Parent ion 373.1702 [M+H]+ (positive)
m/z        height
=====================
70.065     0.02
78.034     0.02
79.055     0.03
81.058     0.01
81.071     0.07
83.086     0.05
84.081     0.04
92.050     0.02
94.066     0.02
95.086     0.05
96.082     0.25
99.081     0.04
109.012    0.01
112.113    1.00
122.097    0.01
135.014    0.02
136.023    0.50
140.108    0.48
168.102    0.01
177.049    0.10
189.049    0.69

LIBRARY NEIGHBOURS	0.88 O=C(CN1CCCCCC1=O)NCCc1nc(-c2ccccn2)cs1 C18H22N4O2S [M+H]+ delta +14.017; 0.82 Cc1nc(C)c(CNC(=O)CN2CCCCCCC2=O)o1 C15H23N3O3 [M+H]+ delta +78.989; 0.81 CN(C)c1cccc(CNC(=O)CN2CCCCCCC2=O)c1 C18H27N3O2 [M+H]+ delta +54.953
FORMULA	C19H24N4O2S
FRAGMENTS	189.049 C10H9N2S+, 177.049 C9H9N2S+, 140.108 C8H14NO+, 112.113 C7H14N+, 96.082 C6H10N+, 95.086 C7H11+, 83.086 C6H11+, 81.071 C6H9+
SMILES	n1ccccc1-c1csc(CCNC(=O)CN2CCCCCCC2=O)n1
INSTRUMENT	Bruker timsTOF Pro 2
COLLISION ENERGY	60 eV
CCS	183.8
